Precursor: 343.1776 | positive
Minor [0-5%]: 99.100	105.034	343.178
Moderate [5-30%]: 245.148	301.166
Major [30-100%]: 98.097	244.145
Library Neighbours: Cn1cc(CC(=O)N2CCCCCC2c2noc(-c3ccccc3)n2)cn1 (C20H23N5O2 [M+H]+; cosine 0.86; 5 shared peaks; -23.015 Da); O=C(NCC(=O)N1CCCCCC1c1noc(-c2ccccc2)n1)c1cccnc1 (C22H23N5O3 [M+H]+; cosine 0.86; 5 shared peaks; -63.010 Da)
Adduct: [M+H]+
Formula: C18H22N4O3
Smiles: CC(=O)NCC(=O)N1CCCCCC1c1noc(-c2ccccc2)n1
Instrument: Bruker timsTOF Pro 2
Collision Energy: 20/40/60 eV combined
Ccs: 182.4
